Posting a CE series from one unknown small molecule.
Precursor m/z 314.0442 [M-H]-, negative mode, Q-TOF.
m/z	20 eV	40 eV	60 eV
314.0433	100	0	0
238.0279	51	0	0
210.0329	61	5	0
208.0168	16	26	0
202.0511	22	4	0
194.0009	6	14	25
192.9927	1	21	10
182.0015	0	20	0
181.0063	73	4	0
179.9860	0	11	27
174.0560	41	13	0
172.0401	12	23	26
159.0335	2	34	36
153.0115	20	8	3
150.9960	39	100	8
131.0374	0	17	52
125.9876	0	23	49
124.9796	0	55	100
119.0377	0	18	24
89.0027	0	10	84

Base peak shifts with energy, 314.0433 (C13H13ClNO6-) first, then 124.9796 (C6H2ClO-) at the top of the ramp.
Formula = C13H14ClNO6
Smiles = COCCN(CC(=O)O)C(=O)c1cc(Cl)c2c(c1)OCO2
Name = 2-[1-(7-chloro-1,3-dioxaindan-5-yl)-N-(2-methoxyethyl)formamido]acetic acid
